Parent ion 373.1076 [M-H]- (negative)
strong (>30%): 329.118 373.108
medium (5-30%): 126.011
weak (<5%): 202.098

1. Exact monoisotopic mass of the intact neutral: 374.1146
2. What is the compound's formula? C18H19ClN4O3
3. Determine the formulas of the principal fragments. 329.118 C17H18ClN4O-; 126.011 C6H5ClN-
4. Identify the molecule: 6-(4-{[(4-chlorophenyl)carbamoyl]methyl}piperazin-1-yl)pyridine-2-carboxylic acid
5. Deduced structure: O=C(CN1CCN(c2cccc(C(=O)O)n2)CC1)Nc1ccc(Cl)cc1
6. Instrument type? Bruker timsTOF Pro 2
7. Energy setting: 20 eV
8. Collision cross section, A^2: 188.2
